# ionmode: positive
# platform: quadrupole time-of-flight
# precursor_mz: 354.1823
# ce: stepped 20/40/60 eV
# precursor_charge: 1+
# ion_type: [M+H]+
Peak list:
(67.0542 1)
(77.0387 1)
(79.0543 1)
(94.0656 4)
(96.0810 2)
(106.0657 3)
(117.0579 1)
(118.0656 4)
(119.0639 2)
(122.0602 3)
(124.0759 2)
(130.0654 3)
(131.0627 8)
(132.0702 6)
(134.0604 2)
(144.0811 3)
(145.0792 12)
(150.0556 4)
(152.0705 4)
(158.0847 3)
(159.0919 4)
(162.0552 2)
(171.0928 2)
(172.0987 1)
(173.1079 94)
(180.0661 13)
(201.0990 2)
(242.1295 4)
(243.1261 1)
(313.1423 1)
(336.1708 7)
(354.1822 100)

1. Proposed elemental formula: C20H23N3O3
2. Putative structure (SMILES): c1cccc2c1N(C1CC1)CCN2C(=O)c1coc(C2CCOCC2)n1
